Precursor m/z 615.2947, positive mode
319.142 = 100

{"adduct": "[2M+Na]+", "formula": "C18H20N2O2", "fragments": "319.142 C18H20N2NaO2+", "instrument": "Bruker timsTOF Pro 2", "collision_energy": "20/40/60 eV combined", "ccs": "258.3"}
